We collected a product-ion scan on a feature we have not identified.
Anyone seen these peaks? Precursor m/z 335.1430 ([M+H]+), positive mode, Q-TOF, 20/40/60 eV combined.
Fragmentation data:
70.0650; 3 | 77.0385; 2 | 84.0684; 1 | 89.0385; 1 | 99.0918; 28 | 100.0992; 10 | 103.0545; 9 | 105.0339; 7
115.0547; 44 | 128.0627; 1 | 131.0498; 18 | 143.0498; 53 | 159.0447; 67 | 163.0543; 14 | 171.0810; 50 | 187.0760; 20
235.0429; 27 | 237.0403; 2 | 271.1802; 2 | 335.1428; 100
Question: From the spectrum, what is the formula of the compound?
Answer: C17H22N2O3S
Question: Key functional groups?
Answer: tertiary amine; sulfonamide; benzene ring; piperazine
Question: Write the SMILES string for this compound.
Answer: CCOc1ccc(S(=O)(=O)N2CCN(C)CC2)c2ccccc12
